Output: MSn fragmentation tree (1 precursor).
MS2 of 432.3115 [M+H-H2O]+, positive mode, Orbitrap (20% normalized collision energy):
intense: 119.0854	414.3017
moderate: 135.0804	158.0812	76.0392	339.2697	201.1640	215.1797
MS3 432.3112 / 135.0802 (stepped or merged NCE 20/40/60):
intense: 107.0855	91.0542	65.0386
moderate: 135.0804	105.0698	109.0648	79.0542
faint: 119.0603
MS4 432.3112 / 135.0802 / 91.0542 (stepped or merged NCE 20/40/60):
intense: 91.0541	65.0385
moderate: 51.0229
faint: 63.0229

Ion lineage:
C26H42NO4+, minus C17H31NO3 gives C9H11O+, minus C2H4O gives C7H7+
What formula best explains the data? C26H43NO5. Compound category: Steroids and steroid derivatives / Bile acids, alcohols and derivatives. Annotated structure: C1(O)CCC2(C)C(C1)CC(O)C1C2CCC2(C)C(C(C)CCC(=O)NCC(=O)O)CCC12. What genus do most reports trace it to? Homo.
